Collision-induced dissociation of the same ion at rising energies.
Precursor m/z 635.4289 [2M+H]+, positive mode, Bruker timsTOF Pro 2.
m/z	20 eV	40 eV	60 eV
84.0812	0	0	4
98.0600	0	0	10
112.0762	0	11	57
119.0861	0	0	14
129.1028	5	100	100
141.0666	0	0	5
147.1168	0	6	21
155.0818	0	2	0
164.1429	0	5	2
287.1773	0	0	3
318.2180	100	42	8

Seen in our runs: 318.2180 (C18H28N3O2+) tops the low-energy scan, 129.1028 (C6H13N2O+) tops the high-energy scan.
Q: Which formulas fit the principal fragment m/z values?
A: 318.2180 C18H28N3O2+, 147.1168 C11H15+, 129.1028 C6H13N2O+, 119.0861 C9H11+, 112.0762 C6H10NO+
Q: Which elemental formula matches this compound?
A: C18H27N3O2
Q: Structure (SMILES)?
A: Cc1cc(C)cc(CC(C)NC(=O)NC2CCC(=O)N(C)C2)c1
Q: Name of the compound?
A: 3-[1-(3,5-dimethylphenyl)propan-2-yl]-1-(1-methyl-6-oxopiperidin-3-yl)urea
